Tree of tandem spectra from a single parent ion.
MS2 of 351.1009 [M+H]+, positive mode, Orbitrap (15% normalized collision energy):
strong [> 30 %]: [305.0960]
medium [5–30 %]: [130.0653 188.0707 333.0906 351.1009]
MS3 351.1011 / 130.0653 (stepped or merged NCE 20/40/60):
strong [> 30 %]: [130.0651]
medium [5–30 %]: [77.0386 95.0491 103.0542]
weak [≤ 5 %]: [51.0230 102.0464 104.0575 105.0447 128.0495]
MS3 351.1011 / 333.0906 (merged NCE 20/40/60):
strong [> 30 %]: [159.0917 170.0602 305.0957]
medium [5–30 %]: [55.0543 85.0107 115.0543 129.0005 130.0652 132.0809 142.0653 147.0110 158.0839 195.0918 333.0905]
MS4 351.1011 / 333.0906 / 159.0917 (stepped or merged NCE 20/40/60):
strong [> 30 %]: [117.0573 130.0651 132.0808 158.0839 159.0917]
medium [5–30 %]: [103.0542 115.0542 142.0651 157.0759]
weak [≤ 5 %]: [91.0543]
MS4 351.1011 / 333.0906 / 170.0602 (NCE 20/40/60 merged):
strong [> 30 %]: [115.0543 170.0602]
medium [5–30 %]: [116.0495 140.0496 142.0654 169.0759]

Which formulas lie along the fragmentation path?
C16H19N2O5S+, minus C7H11NO5S gives C9H8N+
C16H19N2O5S+, minus H2O gives C16H17N2O4S+, minus C6H6O4S gives C10H11N2+
C16H19N2O5S+, minus H2O gives C16H17N2O4S+, minus C5H9NO3S gives C11H8NO+
Give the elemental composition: C16H18N2O5S. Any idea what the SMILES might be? C1(C(=O)NC(Cc2c[nH]c3ccccc23)C(=O)O)CCS(=O)(=O)C1.
